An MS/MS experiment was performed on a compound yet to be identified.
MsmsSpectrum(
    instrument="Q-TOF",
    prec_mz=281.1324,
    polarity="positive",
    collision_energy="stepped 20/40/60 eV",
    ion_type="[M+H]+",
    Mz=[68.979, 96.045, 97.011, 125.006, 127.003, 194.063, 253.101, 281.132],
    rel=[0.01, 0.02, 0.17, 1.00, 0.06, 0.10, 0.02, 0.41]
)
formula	C14H20N2O2S
smiles	Cc1cscc1C(=O)N1CCC(N2CCOCC2)C1
